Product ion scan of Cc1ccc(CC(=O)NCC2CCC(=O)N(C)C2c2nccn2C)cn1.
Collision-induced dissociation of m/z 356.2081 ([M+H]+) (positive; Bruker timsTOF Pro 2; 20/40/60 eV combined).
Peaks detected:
M (5–30 %) | 134.0627, 124.0766, 163.0875, 194.1298, 206.1299, 325.1669, 133.0769, 223.1564, 96.0816, 175.0878, 121.0771
S (> 30 %) | 356.2085
Collision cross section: 183.6
